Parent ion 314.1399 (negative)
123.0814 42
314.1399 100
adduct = [M-H]-
formula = C18H21NO4
fragments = 123.0814 C8H11O-
rdbe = 9
smiles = CCOC(=O)c1ccc(NC(=O)CCc2ccc(CC)o2)cc1
instrument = Orbitrap ID-X
collision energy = NCE 20%
